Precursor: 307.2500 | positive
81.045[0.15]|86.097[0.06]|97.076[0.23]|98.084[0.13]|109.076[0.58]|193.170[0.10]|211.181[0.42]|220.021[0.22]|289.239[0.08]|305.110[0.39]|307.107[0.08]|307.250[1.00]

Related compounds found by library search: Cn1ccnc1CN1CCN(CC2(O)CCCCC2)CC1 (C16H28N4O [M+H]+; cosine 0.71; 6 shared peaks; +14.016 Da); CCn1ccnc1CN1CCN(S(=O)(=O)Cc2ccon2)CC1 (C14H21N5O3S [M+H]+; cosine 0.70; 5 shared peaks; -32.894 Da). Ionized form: [M+H]+. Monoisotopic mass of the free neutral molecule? 306.2420. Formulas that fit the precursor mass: C17H30N4O (+2.5 ppm), C16H35ClN2O (-3.5 ppm), C16H34O5 (+6.9 ppm), C14H34N4OS (-8.5 ppm); 7 CHNOPSFCl formulas within 10 ppm. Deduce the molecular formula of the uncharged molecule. C17H30N4O. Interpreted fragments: 211.181 C12H23N2O+; 109.076 C6H9N2+; 98.084 C5H10N2+; 97.076 C5H9N2+; 81.045 C4H5N2+. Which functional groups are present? alcohol; tertiary amine; piperazine; imidazole. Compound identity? 1-({4-[(1-ethyl-1H-imidazol-2-yl)methyl]piperazin-1-yl}methyl)cyclohexan-1-ol. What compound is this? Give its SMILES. CCn1ccnc1CN1CCN(CC2(O)CCCCC2)CC1. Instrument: Bruker timsTOF Pro 2. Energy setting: 20/40/60 eV combined. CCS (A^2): 172.5.
